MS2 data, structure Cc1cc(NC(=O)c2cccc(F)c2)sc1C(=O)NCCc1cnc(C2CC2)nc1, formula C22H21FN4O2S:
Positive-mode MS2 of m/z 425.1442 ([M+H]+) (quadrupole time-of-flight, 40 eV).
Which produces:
mz=97.077 intensity=11 / mz=123.025 intensity=57 ion=C7H4FO+ / mz=147.093 intensity=100
mz=164.119 intensity=15 / mz=262.034 intensity=74 ion=C13H9FNO2S+ / mz=425.145 intensity=8 ion=C22H22FN4O2S+
Ion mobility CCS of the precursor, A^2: 195.5
